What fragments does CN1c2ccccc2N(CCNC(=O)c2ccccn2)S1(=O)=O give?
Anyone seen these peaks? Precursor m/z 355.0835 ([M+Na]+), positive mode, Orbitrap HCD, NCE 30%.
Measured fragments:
mz <- c(291.122, 145.037, 157.037)
intensity <- c(100, 61, 26)
